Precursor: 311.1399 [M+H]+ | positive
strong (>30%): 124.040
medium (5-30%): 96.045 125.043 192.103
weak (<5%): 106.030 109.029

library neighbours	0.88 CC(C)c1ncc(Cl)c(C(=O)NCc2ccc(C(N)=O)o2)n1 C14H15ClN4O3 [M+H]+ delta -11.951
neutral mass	310.1317
candidate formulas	C18H18N2O3 (+2.8 ppm), C16H20F2N2S (+3.5 ppm), C13H19ClN6O (+5.6 ppm); 39 CHNOPSFCl formulas within 10 ppm
formula	C18H18N2O3
precursor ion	C18H19N2O3+
fragments	192.103 C11H14NO2+, 124.040 C6H6NO2+, 96.045 C5H6NO+
smiles	c1ccc(OCc2ccoc2C(=O)NC2CCCC2)cc1C#N
instrument	Bruker timsTOF Pro 2
collision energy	40 eV
ccs	181.0
